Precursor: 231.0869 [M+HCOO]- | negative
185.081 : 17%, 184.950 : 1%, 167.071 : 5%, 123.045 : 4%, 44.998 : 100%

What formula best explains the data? C9H14O4. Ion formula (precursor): C10H15O6-. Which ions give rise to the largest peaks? 185.081 C9H13O4-; 167.071 C9H11O3-; 123.045 C7H7O2-; 44.998 CHO2-. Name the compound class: Dihydrofurans / Furanones. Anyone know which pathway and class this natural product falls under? Polyketides > Linear polyketides > Acetogenins. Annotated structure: CC(O)CC1=CC(C(C)O)OC1=O. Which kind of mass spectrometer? Orbitrap ID-X. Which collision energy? NCE 15.
